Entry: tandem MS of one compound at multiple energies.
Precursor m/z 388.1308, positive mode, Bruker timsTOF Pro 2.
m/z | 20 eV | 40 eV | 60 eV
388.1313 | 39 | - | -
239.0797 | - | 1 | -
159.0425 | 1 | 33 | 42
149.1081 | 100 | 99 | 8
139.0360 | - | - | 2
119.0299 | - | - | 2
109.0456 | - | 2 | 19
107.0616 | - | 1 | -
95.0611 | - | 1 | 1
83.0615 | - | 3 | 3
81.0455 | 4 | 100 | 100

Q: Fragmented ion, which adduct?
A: [M+H]+
Q: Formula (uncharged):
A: C17H20F3N3O2S
Q: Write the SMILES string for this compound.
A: O=S(=O)(Cc1ccccc1C(F)(F)F)NCc1ccn(C2CCCC2)n1
